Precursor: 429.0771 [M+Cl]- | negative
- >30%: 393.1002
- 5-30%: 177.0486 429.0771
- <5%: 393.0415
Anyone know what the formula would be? C18H17F3N4OS. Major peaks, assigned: 393.1002 C18H16F3N4OS-. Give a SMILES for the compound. Cc1nn(CCNC(=O)c2ccc(C(F)(F)F)nc2)c(C)c1-c1ccsc1. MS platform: Orbitrap ID-X. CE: 20% (normalized).
